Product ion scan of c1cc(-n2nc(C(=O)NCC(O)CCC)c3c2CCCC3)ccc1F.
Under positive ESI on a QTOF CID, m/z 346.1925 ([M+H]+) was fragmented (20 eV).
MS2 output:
   Ion m/z     height      label
--------------------------------
  346.1932         51 C19H25FN3O2+
  328.1833         33 C19H23FN3O+
  261.1040         14
  260.1207          5 C14H15FN3O+
  243.0936        100 C14H12FN2O+
   86.0968          4    C5H12N+
